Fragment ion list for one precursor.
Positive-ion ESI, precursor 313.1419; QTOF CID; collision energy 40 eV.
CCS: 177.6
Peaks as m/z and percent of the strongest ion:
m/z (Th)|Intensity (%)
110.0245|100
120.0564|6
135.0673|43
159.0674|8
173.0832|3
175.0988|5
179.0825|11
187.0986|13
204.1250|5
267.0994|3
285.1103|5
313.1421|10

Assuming [M+H]+, what neutral mass results? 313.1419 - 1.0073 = 312.1346 Da.
Of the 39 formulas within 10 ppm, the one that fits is C15H16N6O2 (+3.7 ppm, RDBE 11).
Sub-formulas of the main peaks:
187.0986 C10H11N4+, loss of C5H6N2O2
179.0825 C9H11N2O2+, loss of C6H6N4
159.0674 C8H7N4+, loss of C7H10N2O2
135.0673 C6H7N4+, loss of C9H10N2O2
110.0245 C5H4NO2+, loss of C10H13N5
Annotated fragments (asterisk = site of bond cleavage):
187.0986 *CCC(C*)Nc1ccc2nccn2n1
179.0825 *C1CCN(C(=O)c2ncoc2C)C1
135.0673 *Nc1ccc2nccn2n1
110.0245 *C(=O)c1ncoc1C
With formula C15H16N6O2, the structure that explains the spectrum is C1CN(C(=O)c2ncoc2C)CC1Nc1ccc2nccn2n1.
